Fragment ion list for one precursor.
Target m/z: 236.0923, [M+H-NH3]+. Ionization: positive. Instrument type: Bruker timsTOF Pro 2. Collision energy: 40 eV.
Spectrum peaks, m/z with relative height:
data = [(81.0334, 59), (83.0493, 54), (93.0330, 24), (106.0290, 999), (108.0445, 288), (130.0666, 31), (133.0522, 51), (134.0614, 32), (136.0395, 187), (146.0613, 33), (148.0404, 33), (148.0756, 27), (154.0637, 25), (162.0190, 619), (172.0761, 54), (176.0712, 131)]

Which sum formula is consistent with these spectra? C12H16N2O4
Proposed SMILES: CC(C)C(O)C(=O)Nc1ccc(O)cc1C(N)=O
